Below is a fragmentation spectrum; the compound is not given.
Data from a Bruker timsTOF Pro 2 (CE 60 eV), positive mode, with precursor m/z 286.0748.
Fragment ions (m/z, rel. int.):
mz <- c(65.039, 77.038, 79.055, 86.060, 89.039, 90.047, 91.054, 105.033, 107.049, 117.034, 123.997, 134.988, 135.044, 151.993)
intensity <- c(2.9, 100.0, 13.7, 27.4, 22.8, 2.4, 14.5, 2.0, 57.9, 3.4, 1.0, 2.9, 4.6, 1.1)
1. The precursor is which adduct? [M+H]+
2. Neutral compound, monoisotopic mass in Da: 285.0671
3. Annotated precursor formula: C12H16NO5S+
4. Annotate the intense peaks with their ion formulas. 135.044 C8H7O2+, 117.034 C8H5O+, 107.049 C7H7O+, 91.054 C7H7+, 89.039 C7H5+, 86.060 C4H8NO+, 79.055 C6H7+, 77.038 C6H5+
5. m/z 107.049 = C7H7O+
6. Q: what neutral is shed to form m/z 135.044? C4H9NO3S
7. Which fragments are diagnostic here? 105.033 = benzoyl; 77.038 = phenyl
8. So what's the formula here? C12H15NO5S
9. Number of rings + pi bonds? 6
10. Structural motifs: carboxylic acid, sulfonamide, benzene ring, morpholine
11. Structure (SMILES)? Cc1ccc(C(=O)O)cc1S(=O)(=O)N1CCOCC1
